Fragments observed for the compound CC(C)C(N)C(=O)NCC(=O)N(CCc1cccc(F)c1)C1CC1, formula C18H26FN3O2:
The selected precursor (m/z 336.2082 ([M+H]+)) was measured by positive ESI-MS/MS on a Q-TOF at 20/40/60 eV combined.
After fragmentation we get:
70.0656:28[C4H8N+] 72.0812:183[C4H10N+] 77.0388:29[C6H5+] 103.0547:191[C8H7+] 123.0610:456[C8H8F+] 129.1025:34[C6H13N2O+] 157.0977:96[C7H13N2O2+] 180.1189:999[C11H15FN+] 237.1404:844[C13H18FN2O+] 336.2082:83[C18H27FN3O2+]
